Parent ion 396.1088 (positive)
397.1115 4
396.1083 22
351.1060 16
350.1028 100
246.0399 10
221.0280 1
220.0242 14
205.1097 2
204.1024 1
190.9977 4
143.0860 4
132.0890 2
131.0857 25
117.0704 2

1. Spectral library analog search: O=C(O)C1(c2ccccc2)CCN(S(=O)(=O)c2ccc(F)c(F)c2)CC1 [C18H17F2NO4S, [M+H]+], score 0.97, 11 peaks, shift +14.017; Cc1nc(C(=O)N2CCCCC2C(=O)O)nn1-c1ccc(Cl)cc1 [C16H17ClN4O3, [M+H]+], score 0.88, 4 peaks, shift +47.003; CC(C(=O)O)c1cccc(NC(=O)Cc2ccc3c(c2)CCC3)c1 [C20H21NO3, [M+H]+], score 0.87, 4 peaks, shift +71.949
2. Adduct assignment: [M+H]+
3. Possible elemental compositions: C14H23ClFN5OS2 (-0.3 ppm), C19H19F2NO4S (+3.1 ppm), C15H18FN7OS2 (+4.3 ppm), C22H13F4N3 (-7.7 ppm), C11H27ClN3O6PS (-8.0 ppm); 167 CHNOPSFCl formulas within 10 ppm
4. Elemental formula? C19H19F2NO4S
5. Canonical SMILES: Cc1ccc(S(=O)(=O)N2CCC(C(=O)O)(c3ccccc3)CC2)c(F)c1F
6. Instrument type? Bruker timsTOF Pro 2
7. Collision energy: 20 eV
8. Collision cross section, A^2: 187.6
